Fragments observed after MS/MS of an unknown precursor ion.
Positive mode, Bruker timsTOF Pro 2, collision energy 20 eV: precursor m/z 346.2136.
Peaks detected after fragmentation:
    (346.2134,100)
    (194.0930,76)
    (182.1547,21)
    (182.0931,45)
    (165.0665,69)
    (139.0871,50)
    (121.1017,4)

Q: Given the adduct [M+H]+, what is the neutral mass? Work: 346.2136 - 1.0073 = 345.2063 Da.
Within 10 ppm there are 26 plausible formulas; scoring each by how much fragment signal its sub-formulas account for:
C16H28FN3O4 -0.2 ppm, 45%
C19H27N3O3 +3.1 ppm, 100%
C13H28N7O2P +6.1 ppm, 100%
C16H31N3O3S -6.6 ppm, 45%
C12H24FN9O2 +7.6 ppm, 100%
Coverage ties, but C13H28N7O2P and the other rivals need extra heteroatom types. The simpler C19H27N3O3 is right (+3.1 ppm; RDBE 8).
Annotated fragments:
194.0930 C9H12N3O2+, loss of C10H16O
182.1547 C11H20NO+, loss of C8H8N2O2
182.0931 C8H12N3O2+, loss of C11H16O
165.0665 C8H9N2O2+, loss of C11H19NO
139.0871 C7H11N2O+, loss of C12H17NO2
121.1017 C9H13+, loss of C10H15N3O3
Suggested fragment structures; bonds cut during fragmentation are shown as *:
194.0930 *CN(*)C(=O)Nc1nc(C)ccc1OC
182.1547 *N1CC2(CCC2)C1C1CCOCC1
182.0931 *N(*)C(=O)Nc1nc(C)ccc1OC
165.0665 *C(=O)Nc1nc(C)ccc1OC
The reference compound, COc1ccc(C)nc1NC(=O)N1CC2(CCC2)C1C1CCOCC1, has the formula C19H27N3O3.
